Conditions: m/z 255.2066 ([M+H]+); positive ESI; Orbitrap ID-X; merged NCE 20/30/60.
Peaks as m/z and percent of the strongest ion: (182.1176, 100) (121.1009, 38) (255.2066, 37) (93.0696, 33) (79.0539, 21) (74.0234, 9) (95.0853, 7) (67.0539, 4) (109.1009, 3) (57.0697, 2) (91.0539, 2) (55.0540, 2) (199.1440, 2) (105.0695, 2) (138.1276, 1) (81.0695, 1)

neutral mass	254.1994
diagnostic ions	57.0697 = butyl cation
formula	C14H26N2O2
groups	primary amine; carbamate
smiles	CC(C)(C)OC(=O)NCC12CCC(N)(CC1)CC2
